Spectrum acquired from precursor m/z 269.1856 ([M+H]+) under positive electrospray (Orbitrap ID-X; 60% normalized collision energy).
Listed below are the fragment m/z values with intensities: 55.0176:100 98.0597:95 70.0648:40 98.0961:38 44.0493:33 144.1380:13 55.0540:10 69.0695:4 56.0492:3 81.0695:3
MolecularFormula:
C14H24N2O3
2D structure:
C1CCN(C(=O)C2CCCC(=O)N2)CC1COCC
